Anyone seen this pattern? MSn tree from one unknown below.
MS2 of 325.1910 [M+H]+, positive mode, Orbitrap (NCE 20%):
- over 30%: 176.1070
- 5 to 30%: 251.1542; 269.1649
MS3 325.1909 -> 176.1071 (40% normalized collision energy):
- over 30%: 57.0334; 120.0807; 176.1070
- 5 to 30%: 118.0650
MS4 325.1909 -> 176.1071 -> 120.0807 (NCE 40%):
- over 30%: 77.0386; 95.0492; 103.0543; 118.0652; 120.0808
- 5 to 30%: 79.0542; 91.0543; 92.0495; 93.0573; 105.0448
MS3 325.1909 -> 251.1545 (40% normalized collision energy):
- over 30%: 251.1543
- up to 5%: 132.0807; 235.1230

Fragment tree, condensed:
C20H25N2O2+ -(C9H11NO)-> C11H14NO+ -(C3H4O)-> C8H10N+
C20H25N2O2+ -(C3H6O2)-> C17H19N2+
{"formula": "C20H24N2O2", "smiles": "CCC(=O)N(CCN(C(=O)CC)c1ccccc1)c1ccccc1"}
